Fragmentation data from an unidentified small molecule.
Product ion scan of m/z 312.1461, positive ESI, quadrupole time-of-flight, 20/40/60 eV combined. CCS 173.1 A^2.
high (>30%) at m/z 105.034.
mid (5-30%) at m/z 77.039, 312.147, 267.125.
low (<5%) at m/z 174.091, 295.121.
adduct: [M+H]+
formula: C16H17N5O2
smiles: c1ccc(C(=O)N2CCN(c3cncc(C(N)=O)n3)CC2)cc1
